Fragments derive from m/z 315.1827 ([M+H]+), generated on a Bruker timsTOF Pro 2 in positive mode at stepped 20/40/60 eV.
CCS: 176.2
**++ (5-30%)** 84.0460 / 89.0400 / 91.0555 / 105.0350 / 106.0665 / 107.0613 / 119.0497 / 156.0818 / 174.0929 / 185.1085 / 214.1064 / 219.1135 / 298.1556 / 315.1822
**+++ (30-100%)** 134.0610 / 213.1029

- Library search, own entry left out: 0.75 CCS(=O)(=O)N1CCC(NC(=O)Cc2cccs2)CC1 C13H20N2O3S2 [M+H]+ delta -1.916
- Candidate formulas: C17H22N4O2 (+3.7 ppm), C9H26N6O4S (+5.7 ppm), C10H19FN10O (+8.6 ppm); 26 CHNOPSFCl formulas within 10 ppm
- Which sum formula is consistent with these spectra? C17H22N4O2
- Exercise: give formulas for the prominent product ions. 219.1135 C12H15N2O2+, 213.1029 C13H13N2O+, 134.0610 C8H8NO+
- Mass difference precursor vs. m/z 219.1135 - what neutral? C5H8N2
- Annotation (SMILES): Cc1cc(C)n(Cc2ccc(C(=O)NCCCC(N)=O)cc2)n1
